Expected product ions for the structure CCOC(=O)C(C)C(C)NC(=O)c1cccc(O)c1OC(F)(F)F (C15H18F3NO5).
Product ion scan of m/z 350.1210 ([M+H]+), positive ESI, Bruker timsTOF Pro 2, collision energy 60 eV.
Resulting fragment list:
- big peaks, 30-100%: 83.030 205.012 [C8H4F3O3+]
- mid-size peaks, 5-30%: 111.025 119.013 139.020 [C7H4FO2+]
- small peaks, 0-5%: 91.019 109.029 137.024
Ion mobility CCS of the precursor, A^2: 171.1
